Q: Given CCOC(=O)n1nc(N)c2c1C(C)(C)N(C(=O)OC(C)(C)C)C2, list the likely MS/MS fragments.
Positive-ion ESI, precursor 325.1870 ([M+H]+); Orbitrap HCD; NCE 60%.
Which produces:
58.065 <37> (C3H8N+), 79.029 <4> (C4H3N2+), 96.055 <100> (C4H6N3+), 107.060 <2> (C6H7N2+), 109.075 <2> (C6H9N2+), 119.060 <3> (C7H7N2+), 124.086 <47> (C6H10N3+), 134.071 <2> (C7H8N3+), 136.086 <9> (C7H10N3+), 153.113 <5> (C7H13N4+), 197.103 <6> (C8H13N4O2+)
